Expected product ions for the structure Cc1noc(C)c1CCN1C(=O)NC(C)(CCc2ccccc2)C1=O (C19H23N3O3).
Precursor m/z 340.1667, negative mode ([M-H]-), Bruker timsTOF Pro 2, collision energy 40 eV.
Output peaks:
dominant (over 30%): 113.036	236.105
intermediate (5 to 30%): 111.021	221.080	234.090	110.061
minor (up to 5%): 208.107	193.099	217.097
Collision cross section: 186.0
